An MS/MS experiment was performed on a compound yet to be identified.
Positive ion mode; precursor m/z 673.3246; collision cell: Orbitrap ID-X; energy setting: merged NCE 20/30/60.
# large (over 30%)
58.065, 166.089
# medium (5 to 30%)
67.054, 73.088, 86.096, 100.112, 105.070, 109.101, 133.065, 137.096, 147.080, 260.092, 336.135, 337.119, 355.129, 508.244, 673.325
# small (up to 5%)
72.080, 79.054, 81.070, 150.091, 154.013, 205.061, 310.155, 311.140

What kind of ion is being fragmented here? [M+H-H2O]+
Monoisotopic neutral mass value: 690.3299
What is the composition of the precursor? C34H49N4O8S+
Propose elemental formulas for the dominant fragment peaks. 508.244 C28H34N3O6+, 166.089 C6H16NO2S+, 100.112 C6H14N+, 86.096 C5H12N+, 73.088 C4H11N+, 72.080 C4H10N+, 67.054 C5H7+, 58.065 C3H8N+
Propose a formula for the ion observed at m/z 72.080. C4H10N+
Lost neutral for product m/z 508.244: C6H15NO2S
Composition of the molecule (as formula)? C34H50N4O9S
Anyone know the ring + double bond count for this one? 12
Chemical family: Phenylpropanoids and polyketides > Macrolide lactams
Substructure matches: lactone; lactam; ketone; alcohol; tertiary amine; pyrrolidine
Canonical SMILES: CCN(CC)CCS(=O)(=O)C1CCN2C(=O)c3coc(n3)CC(=O)CC(O)C=C(C)C=CCNC(=O)C=CC(C)C(C(C)C)OC(=O)C12
Can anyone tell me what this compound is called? Dalfopristin
